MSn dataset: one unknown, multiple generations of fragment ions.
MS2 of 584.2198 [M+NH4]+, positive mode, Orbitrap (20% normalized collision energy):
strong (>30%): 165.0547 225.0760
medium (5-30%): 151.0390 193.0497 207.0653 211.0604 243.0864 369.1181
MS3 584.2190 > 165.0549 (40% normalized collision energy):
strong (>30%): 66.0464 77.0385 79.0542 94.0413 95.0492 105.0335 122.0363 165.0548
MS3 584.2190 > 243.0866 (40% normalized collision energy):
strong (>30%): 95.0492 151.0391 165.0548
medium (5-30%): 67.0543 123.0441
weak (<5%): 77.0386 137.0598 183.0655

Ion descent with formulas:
C23H38NO16+ -(C14H29NO13)-> C9H9O3+
C23H38NO16+ -(C12H23NO10)-> C11H15O6+
FORMULA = C23H34O16
CLASS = Prenol lipids / Terpene glycosides
NP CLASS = Terpenoids > Monoterpenoids
SMILES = CC=C1C(OC2OC(CO)C(O)C(O)C2O)OC=C(C(=O)OC)C1CC(=O)OC1OC(CO)C(O)C(O)C1O
NAME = Methyl glucooleoside
